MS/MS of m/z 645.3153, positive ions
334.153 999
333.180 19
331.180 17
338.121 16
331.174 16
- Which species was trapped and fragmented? [2M+Na]+
- Molecular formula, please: C18H21N3O2
- Which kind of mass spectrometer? Bruker timsTOF Pro 2
- CE: 60 eV
- CCS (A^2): 242.2
